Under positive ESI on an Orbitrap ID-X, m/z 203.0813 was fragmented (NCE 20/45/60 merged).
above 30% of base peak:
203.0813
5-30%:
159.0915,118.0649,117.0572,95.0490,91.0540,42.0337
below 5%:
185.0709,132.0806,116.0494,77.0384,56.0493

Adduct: [M+H]+. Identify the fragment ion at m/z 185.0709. C11H9N2O+. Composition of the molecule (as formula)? C11H10N2O2. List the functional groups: carboxylic acid, benzene ring, pyrazole. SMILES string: c1c(-c2ccccc2)nn(C)c1C(=O)O.
